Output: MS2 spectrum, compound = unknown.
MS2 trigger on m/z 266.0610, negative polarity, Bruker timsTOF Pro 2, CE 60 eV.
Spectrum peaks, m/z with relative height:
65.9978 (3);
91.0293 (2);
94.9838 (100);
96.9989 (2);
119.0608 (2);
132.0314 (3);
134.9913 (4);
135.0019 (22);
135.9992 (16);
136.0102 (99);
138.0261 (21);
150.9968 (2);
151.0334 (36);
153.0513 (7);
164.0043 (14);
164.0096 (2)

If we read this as [M-H]-, the neutral should be 266.0610 + 1.0073 = 267.0683 Da.
Considering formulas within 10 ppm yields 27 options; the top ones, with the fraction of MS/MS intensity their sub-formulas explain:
C11H13N3O3S +1.9 ppm, 98%
C6H14ClN7OS +5.1 ppm, 91%
C9H10FN7S -7.4 ppm, 91%
Record: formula C11H13N3O3S; mass accuracy +1.9 ppm; RDBE 7; chosen by fragment support.
Fragment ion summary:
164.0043 C7H4N2OS-, loss of C4H8NO2
151.0334 C7H7N2S-, loss of C4H5NO3
138.0261 C6H6N2S-, loss of C5H6NO3
136.0102 C6H4N2S-, loss of C5H8NO3
135.0019 C6H3N2S-, loss of C5H9NO3
Fragmentation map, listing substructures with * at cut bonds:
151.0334 *c1cc2c(C)nn(C)c2s1
So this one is 2-({1,3-dimethyl-1H-thieno[2,3-c]pyrazol-5-yl}formamido)propanoic acid, C11H13N3O3S, with SMILES CC(NC(=O)c1cc2c(C)nn(C)c2s1)C(=O)O.
